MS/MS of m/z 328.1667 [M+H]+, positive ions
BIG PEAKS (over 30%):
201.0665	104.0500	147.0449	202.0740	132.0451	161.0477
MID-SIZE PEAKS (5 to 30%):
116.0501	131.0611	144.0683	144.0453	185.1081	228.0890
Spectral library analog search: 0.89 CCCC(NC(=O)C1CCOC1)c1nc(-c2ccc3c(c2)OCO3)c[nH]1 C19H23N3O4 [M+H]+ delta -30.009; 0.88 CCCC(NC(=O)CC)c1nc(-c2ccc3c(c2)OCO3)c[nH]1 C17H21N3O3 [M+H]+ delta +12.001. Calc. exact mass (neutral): 327.1583. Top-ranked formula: C18H21N3O3. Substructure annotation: amide, benzene ring, imidazole. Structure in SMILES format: CCCC(NC(=O)C1CC1)c1nc(-c2ccc3c(c2)OCO3)c[nH]1. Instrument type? Bruker timsTOF Pro 2. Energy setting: 60 eV. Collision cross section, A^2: 184.5.
